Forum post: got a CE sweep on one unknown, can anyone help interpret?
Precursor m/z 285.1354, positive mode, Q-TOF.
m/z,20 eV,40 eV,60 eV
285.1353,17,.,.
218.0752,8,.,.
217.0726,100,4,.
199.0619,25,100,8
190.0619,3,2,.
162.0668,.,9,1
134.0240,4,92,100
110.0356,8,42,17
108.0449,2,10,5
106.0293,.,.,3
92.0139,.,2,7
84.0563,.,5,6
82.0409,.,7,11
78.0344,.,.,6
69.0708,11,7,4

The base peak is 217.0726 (C10H9N4O2+) when the collision energy is low and 134.0240 (C7H4NO2+) when it is high.
- Ion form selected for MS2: [M+H]+
- What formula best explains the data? C15H16N4O2
- Structure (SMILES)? Cc1oc(C#N)cc1C(=O)Nc1ccnn1C(C)C1CC1
